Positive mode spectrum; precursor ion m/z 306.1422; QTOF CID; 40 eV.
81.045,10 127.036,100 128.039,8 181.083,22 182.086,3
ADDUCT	[M+H]+
FORMULA	C16H17F2N3O
RDBE	9
SMILES	O=C(NCc1ncc[nH]1)C1(c2ccc(F)cc2F)CCCC1
